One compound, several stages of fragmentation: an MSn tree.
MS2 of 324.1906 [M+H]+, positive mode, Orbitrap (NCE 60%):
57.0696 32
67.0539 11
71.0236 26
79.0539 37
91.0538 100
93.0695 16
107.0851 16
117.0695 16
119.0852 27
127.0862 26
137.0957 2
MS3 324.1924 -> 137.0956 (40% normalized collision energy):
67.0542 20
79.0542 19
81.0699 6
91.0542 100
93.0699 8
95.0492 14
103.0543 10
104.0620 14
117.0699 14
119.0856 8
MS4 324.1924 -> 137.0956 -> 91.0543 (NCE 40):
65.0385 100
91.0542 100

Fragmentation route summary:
C16H26N3O4+ -(C7H13N3O3)-> C9H13O+ -(C2H6O)-> C7H7+
Question: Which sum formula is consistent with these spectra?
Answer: C16H25N3O4
Question: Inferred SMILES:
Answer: CC(C)(C)c1nnc(C(=O)NCC2CCC3(CCOCC3)O2)o1
